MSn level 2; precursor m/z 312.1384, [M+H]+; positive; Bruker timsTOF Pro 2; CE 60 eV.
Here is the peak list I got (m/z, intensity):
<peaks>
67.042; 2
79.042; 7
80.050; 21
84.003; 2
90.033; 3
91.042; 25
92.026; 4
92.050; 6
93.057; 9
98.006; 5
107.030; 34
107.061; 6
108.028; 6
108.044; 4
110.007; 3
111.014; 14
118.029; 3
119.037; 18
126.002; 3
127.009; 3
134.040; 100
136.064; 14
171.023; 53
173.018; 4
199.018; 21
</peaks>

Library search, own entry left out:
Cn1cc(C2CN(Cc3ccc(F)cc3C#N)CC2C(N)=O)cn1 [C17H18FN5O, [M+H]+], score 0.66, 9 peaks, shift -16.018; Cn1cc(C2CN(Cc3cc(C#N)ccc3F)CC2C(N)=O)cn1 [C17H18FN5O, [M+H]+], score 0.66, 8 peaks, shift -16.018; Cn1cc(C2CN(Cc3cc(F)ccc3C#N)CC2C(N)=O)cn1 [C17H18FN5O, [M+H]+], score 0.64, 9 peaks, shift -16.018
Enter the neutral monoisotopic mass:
311.1304
Formula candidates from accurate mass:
C14H21N3O3S (+2.4 ppm), C11H19F6NO2 (-2.8 ppm), C12H23FNO5P (+4.3 ppm); 33 CHNOPSFCl formulas within 10 ppm
Formula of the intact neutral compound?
C14H21N3O3S
What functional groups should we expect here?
amide; sulfonamide; pyridine
Structural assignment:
Cc1ncc(S(N)(=O)=O)cc1C(=O)NCC1(C(C)C)CC1
